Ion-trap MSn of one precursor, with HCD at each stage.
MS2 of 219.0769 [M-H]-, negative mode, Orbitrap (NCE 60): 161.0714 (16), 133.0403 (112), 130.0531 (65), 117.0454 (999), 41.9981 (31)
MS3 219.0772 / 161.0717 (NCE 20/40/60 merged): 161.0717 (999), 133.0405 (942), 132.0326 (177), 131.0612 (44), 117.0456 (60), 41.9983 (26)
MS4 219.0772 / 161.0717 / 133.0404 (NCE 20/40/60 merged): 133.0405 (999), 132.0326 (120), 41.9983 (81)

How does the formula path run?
C11H11N2O3-, minus C2H2O2 gives C9H9N2O-, minus C2H4 gives C7H5N2O-
Molecular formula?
C11H12N2O3
Give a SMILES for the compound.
CCn1c(=O)n(CC(=O)O)c2ccccc21
